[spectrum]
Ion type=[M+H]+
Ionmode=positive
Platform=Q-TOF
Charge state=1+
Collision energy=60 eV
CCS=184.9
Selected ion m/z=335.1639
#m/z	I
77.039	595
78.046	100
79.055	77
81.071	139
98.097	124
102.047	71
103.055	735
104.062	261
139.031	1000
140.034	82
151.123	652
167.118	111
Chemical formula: C17H23ClN4O
Structural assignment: Cc1ccc(CNC2CCCCC2n2cc(CO)nn2)cc1Cl
